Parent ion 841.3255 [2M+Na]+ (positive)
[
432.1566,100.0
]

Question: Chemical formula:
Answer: C19H27N3O5S
Question: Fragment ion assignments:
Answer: 432.1566 C19H27N3NaO5S+
Question: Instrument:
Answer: Bruker timsTOF Pro 2
Question: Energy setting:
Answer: 40 eV
Question: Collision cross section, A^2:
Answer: 279.2
